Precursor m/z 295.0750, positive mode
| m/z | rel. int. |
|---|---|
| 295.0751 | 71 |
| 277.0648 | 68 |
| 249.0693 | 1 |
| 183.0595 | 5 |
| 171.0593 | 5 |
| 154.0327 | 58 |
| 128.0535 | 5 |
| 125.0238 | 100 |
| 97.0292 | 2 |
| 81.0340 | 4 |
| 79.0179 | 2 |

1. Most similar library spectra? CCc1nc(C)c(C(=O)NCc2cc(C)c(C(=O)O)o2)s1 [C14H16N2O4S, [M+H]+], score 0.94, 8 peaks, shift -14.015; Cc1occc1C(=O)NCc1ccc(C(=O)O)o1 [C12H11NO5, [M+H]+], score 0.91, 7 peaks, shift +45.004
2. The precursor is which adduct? [M+H]+
3. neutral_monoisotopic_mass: 294.0674
4. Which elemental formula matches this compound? C13H14N2O4S
5. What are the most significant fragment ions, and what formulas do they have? 277.0648 C13H13N2O3S+; 183.0595 C8H11N2OS+; 171.0593 C7H11N2OS+; 154.0327 C7H8NOS+; 128.0535 C6H10NS+; 125.0238 C6H5O3+; 81.0340 C5H5O+
6. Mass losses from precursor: H2O (water) to 277.0648
7. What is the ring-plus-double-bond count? 8
8. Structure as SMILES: CC(C)c1ncc(C(=O)NCc2ccc(C(=O)O)o2)s1
9. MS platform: Bruker timsTOF Pro 2
10. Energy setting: 20 eV
11. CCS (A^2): 167.6
